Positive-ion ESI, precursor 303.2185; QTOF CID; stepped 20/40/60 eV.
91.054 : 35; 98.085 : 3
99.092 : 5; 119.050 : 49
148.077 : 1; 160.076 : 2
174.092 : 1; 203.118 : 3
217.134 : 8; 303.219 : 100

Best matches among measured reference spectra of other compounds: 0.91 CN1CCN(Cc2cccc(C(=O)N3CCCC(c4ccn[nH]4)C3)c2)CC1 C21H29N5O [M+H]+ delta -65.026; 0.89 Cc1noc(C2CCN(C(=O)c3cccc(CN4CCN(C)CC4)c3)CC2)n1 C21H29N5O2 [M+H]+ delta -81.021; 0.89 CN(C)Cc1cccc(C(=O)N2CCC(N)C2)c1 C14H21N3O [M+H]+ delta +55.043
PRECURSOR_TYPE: [M+H]+
Neutral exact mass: 302.2107
MolecularFormula: C17H26N4O
Annotated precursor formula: C17H27N4O+
Major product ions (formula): 217.134 C13H17N2O+; 119.050 C8H7O+; 91.054 C7H7+
Are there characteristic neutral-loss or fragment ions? 91.054 = benzyl/tropylium
Any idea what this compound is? (3S)-1-{3-[(4-methylpiperazin-1-yl)methyl]benzoyl}pyrrolidin-3-amine
Translate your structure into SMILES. CN1CCN(Cc2cccc(C(=O)N3CCC(N)C3)c2)CC1
